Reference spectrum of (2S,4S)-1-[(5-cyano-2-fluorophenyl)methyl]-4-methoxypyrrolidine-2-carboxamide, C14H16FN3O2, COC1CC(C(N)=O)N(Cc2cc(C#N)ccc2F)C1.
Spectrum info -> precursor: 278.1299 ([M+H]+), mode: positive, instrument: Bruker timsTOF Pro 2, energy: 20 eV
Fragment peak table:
**>30%** 233.109 [C13H14FN2O+]
**5-30%** 201.083 [C12H10FN2+] 278.130 [C14H17FN3O2+]
**<5%** 134.041 [C8H5FN+]
